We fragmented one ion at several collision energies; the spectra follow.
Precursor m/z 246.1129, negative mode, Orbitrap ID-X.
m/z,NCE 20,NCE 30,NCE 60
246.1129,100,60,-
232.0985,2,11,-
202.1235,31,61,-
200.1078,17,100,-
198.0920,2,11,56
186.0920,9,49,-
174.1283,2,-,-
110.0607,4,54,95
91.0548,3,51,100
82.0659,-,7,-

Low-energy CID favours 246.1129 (C14H16NO3-), whereas high-energy CID favours 91.0548 (C7H7-).
{"adduct": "[M-H]-", "fragments": "232.0985 C13H14NO3-; 202.1235 C13H16NO-; 200.1078 C13H14NO-; 198.0920 C13H12NO-; 186.0920 C12H12NO-; 110.0607 C6H8NO-; 91.0548 C7H7-", "formula": "C14H17NO3", "smiles": "Cc1ccccc1C(=O)N1CCCCC1C(=O)O", "name": "1-(2-METHYLBENZOYL)PIPERIDINE-2-CARBOXYLIC ACID"}
